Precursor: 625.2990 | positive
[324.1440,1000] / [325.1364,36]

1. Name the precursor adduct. [2M+Na]+
2. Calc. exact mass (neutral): 301.1539
3. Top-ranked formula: C15H19N5O2
4. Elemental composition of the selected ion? C30H38N10NaO4+
5. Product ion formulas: 324.1440 C15H19N5NaO2+
6. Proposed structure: CCn1cnnc1C1CCN(C(=O)c2cccnc2O)CC1
7. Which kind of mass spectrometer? Bruker timsTOF Pro 2
8. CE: 20 eV
9. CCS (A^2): 242.9
